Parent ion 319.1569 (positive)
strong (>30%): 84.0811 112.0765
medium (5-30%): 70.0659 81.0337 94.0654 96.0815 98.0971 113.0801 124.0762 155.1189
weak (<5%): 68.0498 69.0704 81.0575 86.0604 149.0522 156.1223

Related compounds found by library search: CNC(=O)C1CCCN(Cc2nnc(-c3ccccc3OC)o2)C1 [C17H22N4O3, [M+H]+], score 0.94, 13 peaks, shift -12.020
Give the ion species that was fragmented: [M+H]+
Which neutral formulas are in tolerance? C18H23ClN2O (-0.8 ppm), C16H19FN4O2 (+1.3 ppm), C11H19F5N4O (+5.4 ppm), C12H25ClF2N2O3 (-8.0 ppm), C10H24ClFN4O4 (+8.2 ppm); 38 CHNOPSFCl formulas within 10 ppm
Proposed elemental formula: C16H19FN4O2
Give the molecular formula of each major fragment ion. 155.1189 C8H15N2O+; 112.0765 C6H10NO+; 96.0815 C6H10N+; 84.0811 C5H10N+; 70.0659 C4H8N+
Sum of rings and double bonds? 9
Groups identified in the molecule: amide, tertiary amine, benzene ring, piperidine, aryl fluoride
2D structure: CNC(=O)C1CCCN(Cc2nc(-c3ccc(F)cc3)no2)C1
Which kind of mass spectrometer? Bruker timsTOF Pro 2
Collision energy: 60 eV
CCS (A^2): 178.5
